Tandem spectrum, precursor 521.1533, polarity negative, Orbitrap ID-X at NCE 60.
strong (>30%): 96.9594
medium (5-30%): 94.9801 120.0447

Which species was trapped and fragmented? [M+Cl]-. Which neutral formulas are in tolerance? C26H26N6O2S (+0.2 ppm), C18H28ClFN10OS (-0.4 ppm), C16H32FN6O6PS (+2.7 ppm), C17H27ClN10O5 (-3.2 ppm); 162 CHNOPSFCl formulas within 5 ppm. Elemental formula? C26H26N6O2S. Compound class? Piperazines. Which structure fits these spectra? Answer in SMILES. c1ccc(Oc2nc(Nc3ccc(N4CCN(C)CC4)cc3)nc3ccsc23)cc1NC(=O)C=C. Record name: Olmutinib.
